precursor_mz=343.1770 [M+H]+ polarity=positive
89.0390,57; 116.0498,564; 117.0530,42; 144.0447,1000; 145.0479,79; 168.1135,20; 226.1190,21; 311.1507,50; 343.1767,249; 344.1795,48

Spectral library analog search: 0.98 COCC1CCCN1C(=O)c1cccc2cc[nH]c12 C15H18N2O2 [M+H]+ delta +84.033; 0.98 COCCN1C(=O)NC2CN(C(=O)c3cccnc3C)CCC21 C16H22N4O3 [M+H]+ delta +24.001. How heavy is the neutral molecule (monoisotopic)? 342.1692. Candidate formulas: C11H28ClN6O2P (-0.8 ppm), C18H22N4O3 (+1.6 ppm), C13H23ClN8O (+4.1 ppm); 49 CHNOPSFCl formulas within 10 ppm. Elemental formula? C18H22N4O3. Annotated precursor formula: C18H23N4O3+. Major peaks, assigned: 311.1507 C17H19N4O2+; 144.0447 C9H6NO+; 116.0498 C8H6N+. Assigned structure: COCCN1C(=O)NC2CN(C(=O)c3cccc4cc[nH]c34)CCC21. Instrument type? Bruker timsTOF Pro 2. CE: stepped 20/40/60 eV. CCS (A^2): 170.9.
